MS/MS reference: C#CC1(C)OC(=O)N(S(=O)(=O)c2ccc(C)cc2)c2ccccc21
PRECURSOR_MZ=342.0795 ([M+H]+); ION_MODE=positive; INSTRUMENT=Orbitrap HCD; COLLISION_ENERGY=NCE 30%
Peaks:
mass_to_charge = np.array([91.054,109.064,115.054,130.065,139.021,142.065,143.073,155.016,158.060,187.063,204.081,218.097,219.104,234.128])
intensity = np.array([12,17,8,3,35,38,100,9,7,8,8,9,26,47])
